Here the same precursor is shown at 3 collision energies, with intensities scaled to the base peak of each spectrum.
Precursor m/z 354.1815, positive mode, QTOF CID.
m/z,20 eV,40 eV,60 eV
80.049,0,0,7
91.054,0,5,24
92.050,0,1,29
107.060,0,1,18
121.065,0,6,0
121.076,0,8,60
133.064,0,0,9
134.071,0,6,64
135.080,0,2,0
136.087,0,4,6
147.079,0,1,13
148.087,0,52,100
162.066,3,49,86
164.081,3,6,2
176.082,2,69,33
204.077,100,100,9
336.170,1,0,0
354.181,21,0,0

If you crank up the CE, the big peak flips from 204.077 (C10H10N3O2+) to 148.087 (C8H10N3+).
{"adduct": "[M+H]+", "formula": "C20H23N3O3", "smiles": "Cc1ccnc2c1NC(=O)CN2C(=O)COc1ccccc1C(C)(C)C"}
